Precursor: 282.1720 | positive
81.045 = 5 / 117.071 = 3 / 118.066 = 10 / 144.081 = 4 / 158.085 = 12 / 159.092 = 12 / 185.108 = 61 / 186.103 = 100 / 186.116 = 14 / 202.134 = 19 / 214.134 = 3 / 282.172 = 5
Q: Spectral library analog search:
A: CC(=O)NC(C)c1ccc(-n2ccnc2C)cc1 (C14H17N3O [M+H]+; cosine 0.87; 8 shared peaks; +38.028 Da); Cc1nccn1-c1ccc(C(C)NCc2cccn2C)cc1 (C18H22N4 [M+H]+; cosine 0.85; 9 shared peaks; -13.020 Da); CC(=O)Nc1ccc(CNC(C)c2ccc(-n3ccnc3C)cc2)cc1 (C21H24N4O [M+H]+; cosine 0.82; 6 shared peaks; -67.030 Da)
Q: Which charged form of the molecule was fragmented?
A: [M+H]+
Q: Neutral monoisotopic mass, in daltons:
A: 281.1640
Q: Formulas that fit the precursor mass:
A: C13H28FNS2 (0.0 ppm), C16H19N5 (+2.4 ppm), C8H23N7O2S (+4.7 ppm), C13H25F2NOS (+7.9 ppm); 13 CHNOPSFCl formulas within 10 ppm
Q: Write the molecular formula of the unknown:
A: C16H19N5
Q: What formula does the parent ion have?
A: C16H20N5+
Q: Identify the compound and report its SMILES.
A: n1[nH]ccc1CNC(C)c1ccc(-n2ccnc2C)cc1
Q: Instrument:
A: Bruker timsTOF Pro 2
Q: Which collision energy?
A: 40 eV
Q: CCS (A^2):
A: 164.6
